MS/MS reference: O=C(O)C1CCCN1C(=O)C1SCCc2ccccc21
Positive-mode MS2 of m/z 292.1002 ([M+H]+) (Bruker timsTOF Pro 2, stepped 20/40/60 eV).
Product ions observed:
70.0665 3 C4H8N+
115.0551 45 C9H7+
116.0678 33
134.0196 5 C8H6S+
149.0428 100 C9H9S+
292.1011 9 C15H18NO3S+
